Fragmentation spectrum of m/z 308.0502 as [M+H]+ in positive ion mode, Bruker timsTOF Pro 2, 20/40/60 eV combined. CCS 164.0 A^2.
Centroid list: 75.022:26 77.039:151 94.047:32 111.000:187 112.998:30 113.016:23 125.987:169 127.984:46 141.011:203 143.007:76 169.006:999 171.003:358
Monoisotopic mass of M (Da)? 307.0423
Any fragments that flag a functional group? 77.039 = phenyl
Which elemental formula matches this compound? C12H12ClF2NO4
Rings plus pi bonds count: 6
Translate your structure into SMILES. c1cc(Cl)c(OC)cc1C(=O)NC(CC(F)F)C(=O)O
